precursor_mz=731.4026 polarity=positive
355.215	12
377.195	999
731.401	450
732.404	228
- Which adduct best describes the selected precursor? [2M+Na]+
- what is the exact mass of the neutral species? 354.2056
- Formula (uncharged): C20H26N4O2
- Which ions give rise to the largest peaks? 377.195 C20H26N4NaO2+
- MS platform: Bruker timsTOF Pro 2
- Energy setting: 20 eV
- CCS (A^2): 268.9
